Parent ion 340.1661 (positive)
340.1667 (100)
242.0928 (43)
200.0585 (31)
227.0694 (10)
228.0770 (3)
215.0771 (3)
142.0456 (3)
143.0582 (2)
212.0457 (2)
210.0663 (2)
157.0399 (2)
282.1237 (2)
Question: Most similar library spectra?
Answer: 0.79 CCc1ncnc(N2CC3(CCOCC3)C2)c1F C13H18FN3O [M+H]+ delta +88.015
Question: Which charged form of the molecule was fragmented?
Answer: [M+H]+
Question: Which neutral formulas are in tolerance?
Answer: C12H21N9OS (-0.5 ppm), C19H21N3O3 (+1.6 ppm), C14H22ClN7O (+4.1 ppm), C14H30ClN3S2 (+5.5 ppm); 44 CHNOPSFCl formulas within 10 ppm
Question: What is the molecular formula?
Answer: C19H21N3O3
Question: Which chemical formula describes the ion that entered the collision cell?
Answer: C19H22N3O3+
Question: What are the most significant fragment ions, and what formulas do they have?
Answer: 242.0928 C13H12N3O2+, 228.0770 C12H10N3O2+, 200.0585 C11H8N2O2+
Question: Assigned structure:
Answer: c1(N2CCC3OCCC3C2)c(C#N)cnc2c(OC)cc(OC)cc12
Question: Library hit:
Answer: 4-[(3aS,7aR)-octahydrofuro[3,2-c]pyridin-5-yl]-6,8-dimethoxyquinoline-3-carbonitrile
Question: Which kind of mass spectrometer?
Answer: Bruker timsTOF Pro 2
Question: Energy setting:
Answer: stepped 20/40/60 eV
Question: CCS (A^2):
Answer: 180.9
